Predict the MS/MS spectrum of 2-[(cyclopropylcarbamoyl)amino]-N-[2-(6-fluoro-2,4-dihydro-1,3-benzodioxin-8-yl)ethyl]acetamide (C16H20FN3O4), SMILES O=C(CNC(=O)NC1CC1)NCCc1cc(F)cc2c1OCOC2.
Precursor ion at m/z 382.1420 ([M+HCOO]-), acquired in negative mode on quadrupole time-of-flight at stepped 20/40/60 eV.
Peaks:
HIGH [>30%]: 137.0408 [C8H6FO-]	167.0512 [C9H8FO2-]	253.0990 [C12H14FN2O3-]	336.1361 [C16H19FN3O4-] | MID [5-30%]: 156.0776 [C6H10N3O2-]	279.0792 [C13H12FN2O4-] | LOW [<5%]: 73.0400 [C2H5N2O-]	99.0198 [C3H3N2O2-]	224.0970	382.1425
